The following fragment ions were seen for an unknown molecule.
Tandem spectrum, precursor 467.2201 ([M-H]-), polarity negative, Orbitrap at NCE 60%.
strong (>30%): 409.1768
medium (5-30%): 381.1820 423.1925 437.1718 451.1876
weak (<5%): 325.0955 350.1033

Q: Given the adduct [M-H]-, what is the neutral mass? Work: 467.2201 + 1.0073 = 468.2274 Da.
Elemental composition C27H28N6O2 (0.0 ppm, RDBE 17), picked from 91 formulas within 5 ppm.
Annotated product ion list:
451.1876 C26H23N6O2-, loss of CH4
437.1718 C25H21N6O2-, loss of C2H6
423.1925 C25H23N6O-, loss of C2H4O
409.1768 C24H21N6O-, loss of C3H6O
381.1820 C23H21N6-, loss of C4H6O2
Output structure c1cc(-c2nc3ccc(-c4nc5ccc(N6CCN(C)CC6)cc5[nH]4)cc3[nH]2)cc(OC)c1OC, formula C27H28N6O2.
Similar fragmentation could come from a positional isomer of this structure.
